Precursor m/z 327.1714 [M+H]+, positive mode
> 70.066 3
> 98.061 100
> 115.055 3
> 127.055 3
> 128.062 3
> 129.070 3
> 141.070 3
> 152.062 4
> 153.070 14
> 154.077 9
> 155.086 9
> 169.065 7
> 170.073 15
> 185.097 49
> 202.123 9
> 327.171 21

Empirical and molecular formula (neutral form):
C19H22N2O3
Top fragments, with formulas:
185.097 C13H13O+, 170.073 C12H10O+, 155.086 C12H11+, 153.070 C12H9+, 98.061 C5H8NO+
What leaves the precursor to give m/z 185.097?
C6H10N2O2
Can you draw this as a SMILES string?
COc1ccc2ccccc2c1CCNC(=O)C1CCC(=O)N1C
Instrument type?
Bruker timsTOF Pro 2
Which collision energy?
stepped 20/40/60 eV
Collision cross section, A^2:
178.0
